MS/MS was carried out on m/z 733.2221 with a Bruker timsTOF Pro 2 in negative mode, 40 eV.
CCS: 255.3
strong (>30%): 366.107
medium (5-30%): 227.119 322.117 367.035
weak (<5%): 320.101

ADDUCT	[2M-H]-
NEUTRAL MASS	367.1144
FORMULA	C17H16F3N3O3
SMILES	O=C(O)C1CCCCN1C(=O)c1cccc(-n2ccc(C(F)(F)F)n2)c1
NAME	(2R)-1-{3-[3-(trifluoromethyl)-1H-pyrazol-1-yl]benzoyl}piperidine-2-carboxylic acid
